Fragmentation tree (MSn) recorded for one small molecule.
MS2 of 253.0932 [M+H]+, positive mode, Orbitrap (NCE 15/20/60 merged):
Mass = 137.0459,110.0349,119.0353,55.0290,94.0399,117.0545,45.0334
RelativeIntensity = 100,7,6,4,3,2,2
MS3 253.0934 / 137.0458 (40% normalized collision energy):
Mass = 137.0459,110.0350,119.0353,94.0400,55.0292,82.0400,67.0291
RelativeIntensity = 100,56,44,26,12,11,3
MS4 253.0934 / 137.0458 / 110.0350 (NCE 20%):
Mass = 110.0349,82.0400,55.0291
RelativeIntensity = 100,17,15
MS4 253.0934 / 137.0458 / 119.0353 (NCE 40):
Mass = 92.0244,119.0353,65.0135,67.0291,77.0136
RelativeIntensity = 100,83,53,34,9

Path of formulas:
C10H13N4O4+, minus C5H8O3 gives C5H5N4O+, minus CHN gives C4H4N3O+
C10H13N4O4+, minus C5H8O3 gives C5H5N4O+, minus H2O gives C5H3N4+
Formula: C10H12N4O4
Class: Nucleosides, nucleotides, and analogues > Purine nucleosides > Purine 2-deoxyribonucleosides
Np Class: Carbohydrates / Nucleosides / Purine nucleos(t)ides
Smiles: O=c1nc[nH]c2c1ncn2C1CC(O)C(CO)O1
Name: 2'-Deoxyinosine
